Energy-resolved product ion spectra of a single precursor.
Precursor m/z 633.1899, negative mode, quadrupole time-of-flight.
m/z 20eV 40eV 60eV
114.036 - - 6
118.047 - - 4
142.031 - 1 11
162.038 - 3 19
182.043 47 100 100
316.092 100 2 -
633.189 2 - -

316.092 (C13H13F3N3O3-) rules the low-energy spectrum, and 182.043 (C6H7F3NO2-) rules the high-energy one.
1. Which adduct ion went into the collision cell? [2M-H]-
2. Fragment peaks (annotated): 316.092 C13H13F3N3O3-, 182.043 C6H7F3NO2-, 162.038 C6H6F2NO2-, 142.031 C6H5FNO2-
3. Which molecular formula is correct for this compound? C13H14F3N3O3
4. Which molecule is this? (3S,4S)-1-[(3-methylpyridin-4-yl)carbamoyl]-4-(trifluoromethyl)pyrrolidine-3-carboxylic acid
5. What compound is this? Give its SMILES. Cc1cnccc1NC(=O)N1CC(C(=O)O)C(C(F)(F)F)C1
